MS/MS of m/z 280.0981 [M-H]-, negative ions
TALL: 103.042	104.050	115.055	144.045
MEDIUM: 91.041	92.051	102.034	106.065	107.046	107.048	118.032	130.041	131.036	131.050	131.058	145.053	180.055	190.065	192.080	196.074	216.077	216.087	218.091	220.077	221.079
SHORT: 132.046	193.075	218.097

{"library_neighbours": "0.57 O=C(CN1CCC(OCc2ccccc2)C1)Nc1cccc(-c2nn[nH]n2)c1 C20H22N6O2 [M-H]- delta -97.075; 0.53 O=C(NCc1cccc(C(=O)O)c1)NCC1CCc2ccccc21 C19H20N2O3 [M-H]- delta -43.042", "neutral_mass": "281.1052", "formula": "C17H15NO3", "smiles": "Cc1ccc(NC(=O)C2Cc3ccccc32)cc1C(=O)O", "name": "5-{bicyclo[4.2.0]octa-1,3,5-triene-7-amido}-2-methylbenzoic acid", "instrument": "Bruker timsTOF Pro 2", "collision_energy": "60 eV", "ccs": "172.6"}
